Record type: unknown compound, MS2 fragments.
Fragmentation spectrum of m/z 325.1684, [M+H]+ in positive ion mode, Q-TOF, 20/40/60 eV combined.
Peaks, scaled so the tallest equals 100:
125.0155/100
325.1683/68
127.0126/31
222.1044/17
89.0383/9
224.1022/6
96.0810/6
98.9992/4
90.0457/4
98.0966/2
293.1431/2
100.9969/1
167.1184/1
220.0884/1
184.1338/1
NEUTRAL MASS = 324.1605
PRECURSOR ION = C17H26ClN2O2+
FRAGMENTS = 222.1044 C13H17ClN+; 125.0155 C7H6Cl+; 96.0810 C6H10N+; 90.0457 C7H6+; 89.0383 C7H5+
DIAGNOSTIC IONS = 125.0155 = chlorobenzyl
FORMULA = C17H25ClN2O2
RDBE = 6
GROUPS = amide, methoxy, tertiary amine, benzene ring, piperidine, aryl chloride
SMILES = C(c1ccccc1Cl)N1CCC(CNC(=O)CCOC)CC1
